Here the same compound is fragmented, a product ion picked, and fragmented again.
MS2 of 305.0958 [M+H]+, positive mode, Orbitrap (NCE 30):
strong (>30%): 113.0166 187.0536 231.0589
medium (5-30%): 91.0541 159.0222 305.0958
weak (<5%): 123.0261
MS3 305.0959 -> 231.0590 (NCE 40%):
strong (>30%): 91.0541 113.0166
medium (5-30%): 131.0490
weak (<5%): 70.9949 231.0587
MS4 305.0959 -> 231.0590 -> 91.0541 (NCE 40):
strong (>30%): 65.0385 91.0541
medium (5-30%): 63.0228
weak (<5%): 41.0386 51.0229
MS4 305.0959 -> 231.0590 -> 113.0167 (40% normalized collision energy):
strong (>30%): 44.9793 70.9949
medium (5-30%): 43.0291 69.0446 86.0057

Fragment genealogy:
C15H17N2O3S+ -(C3H6O2)-> C12H11N2OS+ -(C5H4N2OS)-> C7H7+
C15H17N2O3S+ -(C3H6O2)-> C12H11N2OS+ -(C8H6O)-> C4H5N2S+
formula: C15H16N2O3S
smiles: CCOC(=O)Cc1csc(NC(=O)Cc2ccccc2)n1
name: ethyl 2-[2-(2-phenylacetamido)-1,3-thiazol-4-yl]acetate
